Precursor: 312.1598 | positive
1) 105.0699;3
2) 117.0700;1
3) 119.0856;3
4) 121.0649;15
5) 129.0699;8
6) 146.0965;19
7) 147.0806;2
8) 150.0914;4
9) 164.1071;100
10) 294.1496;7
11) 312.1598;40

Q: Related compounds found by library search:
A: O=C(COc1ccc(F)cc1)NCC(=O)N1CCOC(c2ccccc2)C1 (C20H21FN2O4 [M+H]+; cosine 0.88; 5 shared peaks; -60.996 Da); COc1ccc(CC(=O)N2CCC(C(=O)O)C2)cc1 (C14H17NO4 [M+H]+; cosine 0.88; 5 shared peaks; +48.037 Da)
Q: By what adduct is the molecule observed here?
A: [M+H]+
Q: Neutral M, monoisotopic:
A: 311.1521
Q: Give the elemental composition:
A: C19H21NO3
Q: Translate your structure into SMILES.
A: c12ccccc1CC(CNC(=O)Cc1ccc(OC)cc1)OC2
Q: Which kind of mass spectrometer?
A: Orbitrap ID-X
Q: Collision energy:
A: NCE 20%
